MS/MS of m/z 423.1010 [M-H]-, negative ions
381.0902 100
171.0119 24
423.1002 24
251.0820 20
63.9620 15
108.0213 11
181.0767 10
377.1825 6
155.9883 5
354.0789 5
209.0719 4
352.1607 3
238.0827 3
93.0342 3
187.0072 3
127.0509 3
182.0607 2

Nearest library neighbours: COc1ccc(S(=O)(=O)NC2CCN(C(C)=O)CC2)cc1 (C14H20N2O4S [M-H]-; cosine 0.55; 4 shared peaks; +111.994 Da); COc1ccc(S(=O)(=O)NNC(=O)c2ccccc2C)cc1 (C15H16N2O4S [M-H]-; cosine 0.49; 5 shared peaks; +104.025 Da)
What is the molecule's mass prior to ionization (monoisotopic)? 424.1093
Possible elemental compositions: C22H20N2O5S (-2.4 ppm), C14H27ClFO9P (+4.1 ppm), C17H23F3N2O3S2 (-4.6 ppm); 134 CHNOPSFCl formulas within 5 ppm
Neutral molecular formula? C22H20N2O5S
Unsaturation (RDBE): 14
Molecule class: Benzene and substituted derivatives / Sulfanilides
Proposed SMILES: c1cc(OC)ccc1S(=O)(=O)N(C(C)=O)c1ccccc1C=Cc1cc[n+]([O-])cc1
MS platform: Orbitrap ID-X
CE: merged NCE 15/20/60
